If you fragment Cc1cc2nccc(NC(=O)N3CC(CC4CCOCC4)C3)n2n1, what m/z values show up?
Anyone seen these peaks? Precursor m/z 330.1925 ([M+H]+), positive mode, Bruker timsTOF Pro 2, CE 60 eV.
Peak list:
Peak, ProductMz, Height, Ion
1, 77.0389, 8, C6H5+
2, 79.0295, 8, C4H3N2+
3, 90.0217, 10, 
4, 105.0449, 52, C6H5N2+
5, 107.0244, 17, 
6, 117.0325, 29, 
7, 132.0558, 24, C7H6N3+
8, 134.0352, 33, 
9, 148.0508, 45, 
10, 160.0381, 100, 
11, 175.0619, 72, C8H7N4O+
